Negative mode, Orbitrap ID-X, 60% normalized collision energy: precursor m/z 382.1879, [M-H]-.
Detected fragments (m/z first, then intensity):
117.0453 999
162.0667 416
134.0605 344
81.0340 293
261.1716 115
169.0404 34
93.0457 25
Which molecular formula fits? C20H25N5O3. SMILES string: CC1CCCN(C(=O)C(Cc2cn(-c3cncc(C(=O)O)c3)nn2)C2CC2)C1.
